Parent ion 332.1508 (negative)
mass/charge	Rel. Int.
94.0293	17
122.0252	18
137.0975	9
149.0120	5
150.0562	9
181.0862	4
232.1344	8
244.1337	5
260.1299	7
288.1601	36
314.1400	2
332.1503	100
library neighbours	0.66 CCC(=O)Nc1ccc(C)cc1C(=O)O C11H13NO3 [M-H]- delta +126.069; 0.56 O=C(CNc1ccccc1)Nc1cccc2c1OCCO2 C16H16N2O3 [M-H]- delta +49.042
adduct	[M-H]-
formula	C18H23NO5
neutral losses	CO2 (carbon dioxide) to 288.1601
smiles	O=C(O)CC1(CC(=O)Nc2cccc3c2OCCO3)CCCCC1
instrument	Bruker timsTOF Pro 2
collision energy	stepped 20/40/60 eV
ccs	190.8
